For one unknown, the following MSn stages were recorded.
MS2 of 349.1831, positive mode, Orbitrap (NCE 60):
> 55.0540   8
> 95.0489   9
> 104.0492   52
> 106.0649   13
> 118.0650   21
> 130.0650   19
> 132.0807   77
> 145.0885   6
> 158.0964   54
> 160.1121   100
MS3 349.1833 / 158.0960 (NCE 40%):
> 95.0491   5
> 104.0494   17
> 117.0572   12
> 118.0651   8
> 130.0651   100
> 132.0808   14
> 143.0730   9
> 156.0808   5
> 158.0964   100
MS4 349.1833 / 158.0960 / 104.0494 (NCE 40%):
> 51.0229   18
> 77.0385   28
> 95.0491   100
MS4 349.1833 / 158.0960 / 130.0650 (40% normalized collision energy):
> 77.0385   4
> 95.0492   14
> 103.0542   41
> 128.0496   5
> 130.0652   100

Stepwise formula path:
C18H23F2N4O+, minus C7H11F2N3O gives C11H12N+, minus C4H6 gives C7H6N+
C18H23F2N4O+, minus C7H11F2N3O gives C11H12N+, minus C2H4 gives C9H8N+
adduct: [M+H]+
formula: C18H22F2N4O
smiles: CN(C(=O)c1ccnn1CC(F)F)C1CCCN(c2ccccc2)C1
